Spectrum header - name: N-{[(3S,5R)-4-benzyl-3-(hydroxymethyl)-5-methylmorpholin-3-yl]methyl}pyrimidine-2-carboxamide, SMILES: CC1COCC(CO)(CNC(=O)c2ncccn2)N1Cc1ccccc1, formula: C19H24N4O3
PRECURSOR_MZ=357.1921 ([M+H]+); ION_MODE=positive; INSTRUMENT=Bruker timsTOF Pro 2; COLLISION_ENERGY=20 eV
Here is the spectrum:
large (above 30% of base peak) | 357.193 [C19H25N4O3+]
medium (5-30%) | 91.055 [C7H7+]; 126.092 [C7H12NO+]; 216.139 [C14H18NO+]; 249.135 [C12H17N4O2+]; 265.130 [C12H17N4O3+]; 339.182 [C19H23N4O2+]
